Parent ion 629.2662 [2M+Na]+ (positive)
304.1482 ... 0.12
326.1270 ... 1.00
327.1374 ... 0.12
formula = C16H18FN3O2
fragments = 326.1270 C16H18FN3NaO2+
instrument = Bruker timsTOF Pro 2
collision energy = 20 eV
ccs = 235.2
